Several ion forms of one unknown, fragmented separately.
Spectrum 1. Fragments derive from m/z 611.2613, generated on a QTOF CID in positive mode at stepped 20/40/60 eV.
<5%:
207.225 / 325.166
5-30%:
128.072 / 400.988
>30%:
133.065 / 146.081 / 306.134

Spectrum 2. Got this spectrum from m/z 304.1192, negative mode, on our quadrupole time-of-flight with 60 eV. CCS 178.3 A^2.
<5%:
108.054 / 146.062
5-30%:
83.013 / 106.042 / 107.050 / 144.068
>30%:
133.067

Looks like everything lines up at 305.1270 from 611.2613 as [2M+H]+; 305.1265 from 304.1192 as [M-H]- neutral.
Molecular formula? C16H19NO5
Major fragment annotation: from the [2M+H]+ precursor, 306.134 C16H20NO5+; 146.081 C6H12NO3+; 133.065 C9H9O+; 128.072 C6H10NO2+
Candidate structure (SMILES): O=C(O)CC1COCCN1C(=O)C1CCOc2ccccc21
